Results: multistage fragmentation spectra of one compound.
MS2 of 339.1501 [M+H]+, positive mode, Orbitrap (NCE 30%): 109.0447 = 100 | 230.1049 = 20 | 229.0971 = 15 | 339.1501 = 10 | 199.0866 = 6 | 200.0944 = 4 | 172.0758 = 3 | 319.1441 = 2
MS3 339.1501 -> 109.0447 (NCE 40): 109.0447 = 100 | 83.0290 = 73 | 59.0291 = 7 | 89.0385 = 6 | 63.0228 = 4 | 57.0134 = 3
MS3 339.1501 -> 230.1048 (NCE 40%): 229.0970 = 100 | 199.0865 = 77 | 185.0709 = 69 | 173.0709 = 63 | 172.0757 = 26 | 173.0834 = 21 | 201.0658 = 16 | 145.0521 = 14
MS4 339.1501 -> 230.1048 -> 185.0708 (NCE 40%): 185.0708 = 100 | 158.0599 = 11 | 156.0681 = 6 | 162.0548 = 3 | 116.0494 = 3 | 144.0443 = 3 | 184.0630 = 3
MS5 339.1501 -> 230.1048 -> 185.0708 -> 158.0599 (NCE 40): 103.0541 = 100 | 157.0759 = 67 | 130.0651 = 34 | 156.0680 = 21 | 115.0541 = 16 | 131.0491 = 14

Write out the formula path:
C20H20FN2O2+ -(C13H14N2O2)-> C7H6F+
C20H20FN2O2+ -(C7H6F)-> C13H14N2O2+ -(C2H5O)-> C11H9N2O+ -(CHN)-> C10H8NO+
formula: C20H19FN2O2
smiles: Fc1ccc(COc2cccc3ccc(N4CCOCC4)nc23)cc1
